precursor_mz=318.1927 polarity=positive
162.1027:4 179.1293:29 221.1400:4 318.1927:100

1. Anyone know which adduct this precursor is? [M+H]+
2. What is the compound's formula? C16H23N5O2
3. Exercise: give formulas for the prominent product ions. 221.1400 C11H17N4O+; 179.1293 C9H15N4+; 162.1027 C9H12N3+
4. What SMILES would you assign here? O=C(CC1CCCC(=O)N1)NCc1nnc(C2CC2)n1C1CC1
5. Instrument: Orbitrap ID-X
6. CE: 20% (normalized)
